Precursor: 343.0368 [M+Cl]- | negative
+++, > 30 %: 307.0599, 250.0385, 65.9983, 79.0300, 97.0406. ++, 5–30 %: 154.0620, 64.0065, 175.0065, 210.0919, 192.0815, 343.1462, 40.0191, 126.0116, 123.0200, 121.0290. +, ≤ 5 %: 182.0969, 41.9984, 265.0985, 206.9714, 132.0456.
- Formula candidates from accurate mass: C13H13ClN4O3 (-0.7 ppm), C9H17ClF3N2O2P (+1.9 ppm), C14H8F4N4 (-3.6 ppm); 39 CHNOPSFCl formulas within 5 ppm
- Formula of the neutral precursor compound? C13H13ClN4O3
- Please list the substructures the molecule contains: urea; benzene ring; pyrimidine; aryl chloride
- Report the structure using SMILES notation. Cn1c(NC(=O)Nc2cccc(Cl)c2)cc(=O)n(C)c1=O
- MS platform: Orbitrap ID-X, MSn scans merged into one pseudo-MS2
- Energy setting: stepped or merged NCE 20/30/40/60
